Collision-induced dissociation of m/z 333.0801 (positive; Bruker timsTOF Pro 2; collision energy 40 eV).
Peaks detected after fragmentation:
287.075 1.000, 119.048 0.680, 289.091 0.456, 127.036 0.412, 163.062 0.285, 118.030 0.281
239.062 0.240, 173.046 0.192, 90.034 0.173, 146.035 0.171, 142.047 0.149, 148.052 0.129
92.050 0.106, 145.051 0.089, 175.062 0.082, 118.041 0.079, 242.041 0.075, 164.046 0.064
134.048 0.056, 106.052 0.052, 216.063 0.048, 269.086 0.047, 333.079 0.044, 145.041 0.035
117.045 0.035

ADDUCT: [M+H]+
FRAGMENTS: 289.091 C14H11F2N4O+, 287.075 C14H9F2N4O+, 173.046 C8H5N4O+, 163.062 C7H7N4O+, 146.035 C7H4N3O+, 145.051 C7H5N4+, 142.047 C7H6F2N+, 127.036 C7H5F2+
FORMULA: C15H10F2N4O3
RDBE: 12
GROUPS: carboxylic acid, amide, benzene ring, aryl fluoride
SMILES: O=C(NC(C(=O)O)c1cc(F)ccc1F)c1ccc2[nH]nnc2c1
